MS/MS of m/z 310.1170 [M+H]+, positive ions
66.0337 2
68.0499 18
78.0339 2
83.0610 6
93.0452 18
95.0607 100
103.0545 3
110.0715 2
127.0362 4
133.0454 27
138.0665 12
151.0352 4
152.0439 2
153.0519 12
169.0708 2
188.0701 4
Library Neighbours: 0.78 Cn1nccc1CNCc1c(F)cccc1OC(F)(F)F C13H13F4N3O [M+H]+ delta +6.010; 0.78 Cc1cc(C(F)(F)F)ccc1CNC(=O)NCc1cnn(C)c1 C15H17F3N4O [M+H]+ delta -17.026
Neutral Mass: 309.1089
Candidate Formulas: C12H24ClN3S2 (-1.0 ppm), C15H14F3N3O (+2.7 ppm), C17H15N3O3 (-5.2 ppm), C10H21ClN5O2P (-7.8 ppm); 40 CHNOPSFCl formulas within 10 ppm
Formula: C15H14F3N3O
Smiles: Cc1cnc(C(=O)NC(C)c2cccc(C(F)(F)F)c2)cn1
Instrument: Bruker timsTOF Pro 2
Collision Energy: 60 eV
Ccs: 180.1
